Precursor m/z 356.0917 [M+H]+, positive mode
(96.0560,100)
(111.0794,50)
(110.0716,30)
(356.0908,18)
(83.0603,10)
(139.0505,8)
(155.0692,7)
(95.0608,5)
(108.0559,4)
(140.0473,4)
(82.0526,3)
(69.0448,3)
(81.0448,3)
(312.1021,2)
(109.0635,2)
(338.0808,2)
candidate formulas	C13H15FN5O4P (-0.4 ppm), C14H17N3O6S (+1.7 ppm), C10H16F3N7S2 (-4.6 ppm), C12H11F6N5O (-6.6 ppm), C20H12F3NO2 (+6.8 ppm); 114 CHNOPSFCl formulas within 10 ppm
formula	C14H17N3O6S
rdbe	8
groups	carboxylic acid, methoxy, sulfonamide, benzene ring, pyrazole
smiles	COc1cc(OC)cc(S(=O)(=O)NC(C(=O)O)c2ccnn2C)c1
instrument	Bruker timsTOF Pro 2
collision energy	stepped 20/40/60 eV
ccs	183.5
